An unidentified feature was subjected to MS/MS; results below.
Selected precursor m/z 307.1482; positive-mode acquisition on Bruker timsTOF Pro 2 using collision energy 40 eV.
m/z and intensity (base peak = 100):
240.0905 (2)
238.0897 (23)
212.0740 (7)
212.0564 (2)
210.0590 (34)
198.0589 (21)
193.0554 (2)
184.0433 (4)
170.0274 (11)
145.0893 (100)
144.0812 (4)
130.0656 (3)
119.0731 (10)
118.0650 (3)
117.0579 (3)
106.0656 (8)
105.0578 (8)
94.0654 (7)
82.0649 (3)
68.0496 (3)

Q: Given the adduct [M+H]+, what is the neutral mass? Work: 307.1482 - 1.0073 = 306.1409 Da.
Mass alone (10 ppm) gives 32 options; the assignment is C16H22N2O2S, error +2.4 ppm, RDBE 7.
How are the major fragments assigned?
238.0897 C12H16NO2S+, loss of C4H7N
212.0740 C10H14NO2S+, loss of C6H9N
210.0590 C10H12NO2S+, loss of C6H11N
198.0589 C9H12NO2S+, loss of C7H11N
170.0274 C7H8NO2S+, loss of C9H15N
145.0893 C10H11N+, loss of C6H12NO2S
119.0731 C8H9N+, loss of C8H14NO2S
106.0656 C7H8N+, loss of C9H15NO2S
105.0578 C7H7N+, loss of C9H16NO2S
Fragment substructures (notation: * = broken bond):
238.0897 *C1CCN(c2ccc(S(=O)(=O)CC)cc2)C1
145.0893 *c1ccc(N2CCC(*)C2)cc1
The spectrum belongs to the C16H22N2O2S compound CCS(=O)(=O)c1ccc(N2CCC(N3CC=CC3)C2)cc1.
